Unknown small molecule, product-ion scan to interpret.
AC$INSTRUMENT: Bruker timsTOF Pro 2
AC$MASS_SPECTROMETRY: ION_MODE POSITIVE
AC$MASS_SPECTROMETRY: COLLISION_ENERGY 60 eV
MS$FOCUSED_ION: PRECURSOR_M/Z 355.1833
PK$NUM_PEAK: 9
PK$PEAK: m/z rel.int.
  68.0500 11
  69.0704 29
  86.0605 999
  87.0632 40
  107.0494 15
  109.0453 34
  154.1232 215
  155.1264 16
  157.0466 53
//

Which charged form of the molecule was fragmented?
[M+H]+
Predicted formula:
C18H24F2N2O3
Connectivity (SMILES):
O=C(NCc1cccc(OC(F)F)c1)C1COCCN1C1CCCC1
